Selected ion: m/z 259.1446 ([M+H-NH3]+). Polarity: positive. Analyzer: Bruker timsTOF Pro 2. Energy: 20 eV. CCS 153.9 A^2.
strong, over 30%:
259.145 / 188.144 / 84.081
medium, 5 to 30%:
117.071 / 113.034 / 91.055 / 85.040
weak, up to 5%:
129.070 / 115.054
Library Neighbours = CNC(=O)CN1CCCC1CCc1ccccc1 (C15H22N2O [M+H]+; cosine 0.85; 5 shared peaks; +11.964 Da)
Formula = C15H21N3O2
Precursor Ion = C15H19N2O2+
Fragments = 188.144 C13H18N+, 117.071 C9H9+, 113.034 C4H5N2O2+, 91.055 C7H7+, 85.040 C3H5N2O+, 84.081 C5H10N+
Diagnostic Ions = 91.055 = benzyl/tropylium
Smiles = NC(=O)NC(=O)CN1CCCC1CCc1ccccc1
